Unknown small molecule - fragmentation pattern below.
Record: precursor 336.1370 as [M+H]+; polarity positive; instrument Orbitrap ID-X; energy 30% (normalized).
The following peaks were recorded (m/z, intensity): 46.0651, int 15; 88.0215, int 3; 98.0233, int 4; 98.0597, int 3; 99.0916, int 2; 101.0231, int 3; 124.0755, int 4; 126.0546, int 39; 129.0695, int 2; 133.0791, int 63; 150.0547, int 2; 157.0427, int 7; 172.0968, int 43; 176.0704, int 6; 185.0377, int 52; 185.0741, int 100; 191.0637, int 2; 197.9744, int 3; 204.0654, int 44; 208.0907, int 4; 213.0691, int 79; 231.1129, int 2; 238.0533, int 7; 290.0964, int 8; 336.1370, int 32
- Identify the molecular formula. C16H21N3O3S
- Substructures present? amide; lactam; methoxy; thioether; benzene ring
- What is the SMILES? CCN=C1SC(C(=O)Nc2ccccc2OC)CC(=O)N1CC
